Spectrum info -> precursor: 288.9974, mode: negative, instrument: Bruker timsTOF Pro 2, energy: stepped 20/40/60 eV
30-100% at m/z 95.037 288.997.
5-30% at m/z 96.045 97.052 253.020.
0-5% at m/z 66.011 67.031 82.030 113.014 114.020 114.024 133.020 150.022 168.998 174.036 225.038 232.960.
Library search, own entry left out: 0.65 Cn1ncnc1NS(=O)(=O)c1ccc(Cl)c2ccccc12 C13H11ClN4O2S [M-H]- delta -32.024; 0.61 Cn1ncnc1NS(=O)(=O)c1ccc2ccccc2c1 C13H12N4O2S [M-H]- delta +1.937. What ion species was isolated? [M-H]-. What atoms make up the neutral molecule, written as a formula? C9H8ClFN4O2S. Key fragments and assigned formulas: 253.020 C9H6FN4O2S-, 97.052 C3H5N4-. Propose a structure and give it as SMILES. Cn1ncnc1NS(=O)(=O)c1ccc(F)cc1Cl.
